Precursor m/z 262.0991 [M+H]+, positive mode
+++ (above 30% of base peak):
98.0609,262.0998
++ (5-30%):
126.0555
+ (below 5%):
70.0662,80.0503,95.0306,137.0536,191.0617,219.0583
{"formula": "C13H12FN3O2", "fragments": "98.0609 C5H8NO+", "smiles": "CN1CC(c2nc(-c3cccc(F)c3)no2)CC1=O", "name": "4-[3-(3-fluorophenyl)-1,2,4-oxadiazol-5-yl]-1-methylpyrrolidin-2-one", "instrument": "Bruker timsTOF Pro 2", "collision_energy": "20/40/60 eV combined", "ccs": "211.3"}
